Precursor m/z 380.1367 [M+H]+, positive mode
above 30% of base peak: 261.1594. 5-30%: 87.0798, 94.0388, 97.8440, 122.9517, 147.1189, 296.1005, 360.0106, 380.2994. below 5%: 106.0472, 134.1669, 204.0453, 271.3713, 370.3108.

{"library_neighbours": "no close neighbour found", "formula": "C18H22ClN3O4", "fragments": "296.1005 C16H14N3O3+, 94.0388 C4H4N3+, 87.0798 C5H11O+", "groups": "amide; methoxy; benzene ring; pyrrolidine; aryl chloride", "smiles": "c1(C(=O)N2CC(OC)CC2c2nc(C)no2)cc(Cl)ccc1OCCC", "instrument": "Bruker timsTOF Pro 2", "collision_energy": "20 eV", "ccs": "263.9"}
